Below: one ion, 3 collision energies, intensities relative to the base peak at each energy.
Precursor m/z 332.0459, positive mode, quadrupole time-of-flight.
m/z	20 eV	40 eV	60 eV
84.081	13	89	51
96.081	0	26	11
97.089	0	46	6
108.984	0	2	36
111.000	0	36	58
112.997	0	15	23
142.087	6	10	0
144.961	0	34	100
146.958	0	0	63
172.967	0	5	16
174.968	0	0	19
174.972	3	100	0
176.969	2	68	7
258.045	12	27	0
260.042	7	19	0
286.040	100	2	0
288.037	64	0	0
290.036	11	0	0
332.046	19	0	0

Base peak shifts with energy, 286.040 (C13H14Cl2NO2+) first, then 144.961 (C6H3Cl2+) at the top of the ramp.
Adduct: [M+H]+
Fragments: 286.040 C13H14Cl2NO2+, 258.045 C12H14Cl2NO+, 174.972 C7H5Cl2O+, 144.961 C6H3Cl2+, 142.087 C7H12NO2+, 111.000 C6H4Cl+, 108.984 C6H2Cl+, 97.089 C6H11N+
Formula: C14H15Cl2NO4
Smiles: O=C(O)C1CCCCN1C(=O)COc1cc(Cl)cc(Cl)c1
